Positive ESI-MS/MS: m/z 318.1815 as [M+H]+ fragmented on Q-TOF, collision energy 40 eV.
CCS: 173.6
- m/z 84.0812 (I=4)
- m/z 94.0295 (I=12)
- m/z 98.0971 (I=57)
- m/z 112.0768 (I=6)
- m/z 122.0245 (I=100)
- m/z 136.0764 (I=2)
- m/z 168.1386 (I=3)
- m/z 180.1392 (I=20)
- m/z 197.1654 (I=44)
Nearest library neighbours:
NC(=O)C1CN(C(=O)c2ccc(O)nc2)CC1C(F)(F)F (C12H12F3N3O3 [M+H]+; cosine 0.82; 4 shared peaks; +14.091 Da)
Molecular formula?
C17H23N3O3
Give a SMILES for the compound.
O=C1CCCCN1CC1CCN(C(=O)c2ccc(O)nc2)CC1
